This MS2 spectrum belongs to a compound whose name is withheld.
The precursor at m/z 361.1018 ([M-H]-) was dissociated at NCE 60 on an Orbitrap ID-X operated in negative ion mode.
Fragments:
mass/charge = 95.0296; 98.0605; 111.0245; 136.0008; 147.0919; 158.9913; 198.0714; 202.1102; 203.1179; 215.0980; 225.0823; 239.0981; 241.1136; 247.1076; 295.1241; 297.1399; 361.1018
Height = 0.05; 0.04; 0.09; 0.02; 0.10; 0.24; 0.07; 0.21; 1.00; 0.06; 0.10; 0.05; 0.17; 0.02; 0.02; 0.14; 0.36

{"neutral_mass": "362.1100", "precursor_ion": "C18H18FN2O3S-", "fragments": "203.1179 C12H15N2O-; 202.1102 C12H14N2O-; 147.0919 C9H11N2-; 98.0605 C5H8NO-; 95.0296 C6H4F-", "formula": "C18H19FN2O3S", "rdbe": "10", "groups": "lactam; aniline nitrogen; sulfonamide; benzene ring; aryl fluoride", "smiles": "Cc1ccc(NS(=O)(=O)c2ccc(F)cc2)cc1N1CCCCC1=O"}
